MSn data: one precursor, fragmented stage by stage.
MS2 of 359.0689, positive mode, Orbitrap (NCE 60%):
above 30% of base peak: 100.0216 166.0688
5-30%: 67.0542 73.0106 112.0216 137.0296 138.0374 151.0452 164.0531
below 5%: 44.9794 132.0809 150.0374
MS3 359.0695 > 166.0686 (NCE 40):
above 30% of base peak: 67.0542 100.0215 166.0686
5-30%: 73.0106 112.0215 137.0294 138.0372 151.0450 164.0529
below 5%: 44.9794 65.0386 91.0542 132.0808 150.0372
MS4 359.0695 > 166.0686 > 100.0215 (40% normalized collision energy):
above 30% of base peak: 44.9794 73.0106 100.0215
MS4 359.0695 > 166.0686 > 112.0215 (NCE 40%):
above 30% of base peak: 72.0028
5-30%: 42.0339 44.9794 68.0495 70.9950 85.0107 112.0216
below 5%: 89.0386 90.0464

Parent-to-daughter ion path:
C15H17F2N2O2S2+ -(C6H5F2NO2S)-> C9H12NS+ -(C5H6)-> C4H6NS+
C15H17F2N2O2S2+ -(C6H5F2NO2S)-> C9H12NS+ -(C4H6)-> C5H6NS+
{"adduct": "[M+H]+", "formula": "C15H16F2N2O2S2", "smiles": "Cc1csc(C2(NS(=O)(=O)c3c(F)cccc3F)CCCC2)n1"}
